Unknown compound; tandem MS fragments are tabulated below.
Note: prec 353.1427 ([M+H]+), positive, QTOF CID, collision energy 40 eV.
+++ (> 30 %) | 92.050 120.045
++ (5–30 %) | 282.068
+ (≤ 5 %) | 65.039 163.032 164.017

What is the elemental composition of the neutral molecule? C19H20N4OS. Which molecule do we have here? N-(6-{[cyclopropyl(methyl)amino]methyl}-1,3-benzothiazol-2-yl)-3-methylpyridine-4-carboxamide. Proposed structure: Cc1cnccc1C(=O)Nc1nc2ccc(CN(C)C3CC3)cc2s1.
